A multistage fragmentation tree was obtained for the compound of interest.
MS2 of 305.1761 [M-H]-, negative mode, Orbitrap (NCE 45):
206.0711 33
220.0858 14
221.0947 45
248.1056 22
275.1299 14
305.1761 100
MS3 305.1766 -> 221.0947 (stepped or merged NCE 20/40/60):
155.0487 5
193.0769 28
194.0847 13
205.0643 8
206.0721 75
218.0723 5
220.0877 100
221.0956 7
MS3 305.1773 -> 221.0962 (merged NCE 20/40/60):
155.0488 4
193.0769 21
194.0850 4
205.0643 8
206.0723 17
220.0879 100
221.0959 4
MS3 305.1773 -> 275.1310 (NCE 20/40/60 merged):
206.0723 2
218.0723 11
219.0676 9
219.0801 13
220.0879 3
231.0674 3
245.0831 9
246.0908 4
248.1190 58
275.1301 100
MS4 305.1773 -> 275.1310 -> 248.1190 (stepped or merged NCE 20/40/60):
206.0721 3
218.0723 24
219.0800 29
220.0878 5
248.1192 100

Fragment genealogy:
C19H21N4- -(C5H10N)-> C14H11N3-
C19H21N4- -(C5H10N)-> C14H11N3-
C19H21N4- -(C2H6)-> C17H15N4- -(CHN)-> C16H14N3-
Which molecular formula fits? C19H22N4. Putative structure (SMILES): C(CC)c1cc(NC(C)CC)n2c(nc3ccccc32)c1C#N.
